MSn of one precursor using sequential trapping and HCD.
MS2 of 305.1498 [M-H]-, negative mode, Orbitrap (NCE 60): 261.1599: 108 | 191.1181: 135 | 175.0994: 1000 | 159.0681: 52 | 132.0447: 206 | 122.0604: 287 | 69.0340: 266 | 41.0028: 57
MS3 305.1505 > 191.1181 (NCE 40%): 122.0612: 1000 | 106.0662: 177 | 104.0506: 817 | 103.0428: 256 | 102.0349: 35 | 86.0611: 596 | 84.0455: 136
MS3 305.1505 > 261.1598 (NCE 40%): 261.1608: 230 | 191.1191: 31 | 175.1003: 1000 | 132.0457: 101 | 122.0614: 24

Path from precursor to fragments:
C16H21N2O4- -(C5H6O3)-> C11H15N2O-
C16H21N2O4- -(CO2)-> C15H21N2O2-
1. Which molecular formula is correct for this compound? C16H22N2O4
2. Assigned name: 5-{[4-(morpholin-4-ylmethyl)phenyl]amino}-5-oxopentanoic acid
3. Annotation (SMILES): O=C(O)CCCC(=O)Nc1ccc(CN2CCOCC2)cc1
